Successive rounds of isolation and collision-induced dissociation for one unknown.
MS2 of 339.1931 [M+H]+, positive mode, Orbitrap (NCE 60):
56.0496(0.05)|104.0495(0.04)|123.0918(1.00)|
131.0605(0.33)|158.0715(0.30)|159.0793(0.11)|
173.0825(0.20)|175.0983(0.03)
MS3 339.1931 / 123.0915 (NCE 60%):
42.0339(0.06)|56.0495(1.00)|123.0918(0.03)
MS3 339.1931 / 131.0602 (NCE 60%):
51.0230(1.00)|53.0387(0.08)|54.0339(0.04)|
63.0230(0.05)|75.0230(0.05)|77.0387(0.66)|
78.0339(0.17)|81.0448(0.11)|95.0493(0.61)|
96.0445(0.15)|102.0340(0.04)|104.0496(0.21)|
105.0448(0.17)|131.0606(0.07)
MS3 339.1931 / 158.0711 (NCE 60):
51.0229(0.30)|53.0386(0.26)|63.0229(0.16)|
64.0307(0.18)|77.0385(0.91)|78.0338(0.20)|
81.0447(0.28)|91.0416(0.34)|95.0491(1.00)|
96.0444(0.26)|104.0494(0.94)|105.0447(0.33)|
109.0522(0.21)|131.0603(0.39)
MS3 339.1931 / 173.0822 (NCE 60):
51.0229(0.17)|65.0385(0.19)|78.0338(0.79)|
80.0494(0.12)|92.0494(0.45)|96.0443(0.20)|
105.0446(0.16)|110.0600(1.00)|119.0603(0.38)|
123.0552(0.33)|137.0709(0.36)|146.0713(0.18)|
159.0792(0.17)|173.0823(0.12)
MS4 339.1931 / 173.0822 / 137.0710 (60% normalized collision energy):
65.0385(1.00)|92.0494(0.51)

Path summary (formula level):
C18H23N6O+, minus C11H12N4O gives C7H11N2+
C18H23N6O+, minus C10H16N4O gives C8H7N2+
C18H23N6O+, minus C9H15N3O gives C9H8N3+
C18H23N6O+, minus C9H14N2O gives C9H9N4+
- Give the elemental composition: C18H22N6O
- Give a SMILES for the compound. Cc1nn(C)c(C)c1CCC(=O)NCc1ccc(-n2ccnc2)nc1
